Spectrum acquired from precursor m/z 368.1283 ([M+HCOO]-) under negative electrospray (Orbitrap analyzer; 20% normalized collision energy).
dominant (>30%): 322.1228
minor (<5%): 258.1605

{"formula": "C15H21N3O3S", "precursor_ion": "C16H22N3O5S-", "neutral_losses": "CH2O2 (formic acid from the adduct) to 322.1228", "smiles": "c1(C)c(NC(=O)C2CC23CCS(=O)(=O)CC3)n[nH]c1C1CC1"}
